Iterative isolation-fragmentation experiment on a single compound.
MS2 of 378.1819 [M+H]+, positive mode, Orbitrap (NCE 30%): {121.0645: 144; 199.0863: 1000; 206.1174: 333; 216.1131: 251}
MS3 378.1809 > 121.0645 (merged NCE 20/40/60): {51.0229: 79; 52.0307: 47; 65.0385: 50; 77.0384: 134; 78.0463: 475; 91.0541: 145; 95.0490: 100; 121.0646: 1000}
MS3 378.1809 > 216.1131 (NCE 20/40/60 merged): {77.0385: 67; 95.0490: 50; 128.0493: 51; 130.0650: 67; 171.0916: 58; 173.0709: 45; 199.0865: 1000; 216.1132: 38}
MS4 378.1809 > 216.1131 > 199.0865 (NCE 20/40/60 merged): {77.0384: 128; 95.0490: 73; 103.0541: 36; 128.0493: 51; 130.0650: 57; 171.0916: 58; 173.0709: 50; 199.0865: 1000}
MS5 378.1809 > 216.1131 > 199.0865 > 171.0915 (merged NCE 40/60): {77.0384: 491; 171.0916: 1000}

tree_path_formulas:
C22H24N3O3+ -(C14H15N3O2)-> C8H9O+
C22H24N3O3+ -(C10H10O2)-> C12H14N3O+ -(H3N)-> C12H11N2O+ -(CO)-> C11H11N2+
formula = C22H23N3O3
smiles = COc1ccc(CCC(=O)NCCn2nc(-c3ccccc3)ccc2=O)cc1
